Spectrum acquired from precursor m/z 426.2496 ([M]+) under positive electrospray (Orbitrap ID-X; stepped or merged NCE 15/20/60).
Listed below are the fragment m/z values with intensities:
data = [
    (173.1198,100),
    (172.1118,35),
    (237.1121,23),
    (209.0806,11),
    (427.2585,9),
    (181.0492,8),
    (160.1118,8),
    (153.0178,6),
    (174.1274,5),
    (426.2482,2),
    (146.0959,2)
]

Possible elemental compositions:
C19H43N2O2PS2 (-0.5 ppm), C20H43ClN2OS2 (-0.9 ppm), C17H38N4O6S (-2.5 ppm), C25H34N2O4 (-4.0 ppm); 35 CHNOPSFCl formulas within 5 ppm
MolecularFormula:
C25H34N2O4
Assign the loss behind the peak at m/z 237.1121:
C12H17N2
Compound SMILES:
CCOc1cc(C(=O)NCCc2ccc3c(c2)CCCN3C)cc(OCC)c1OCC
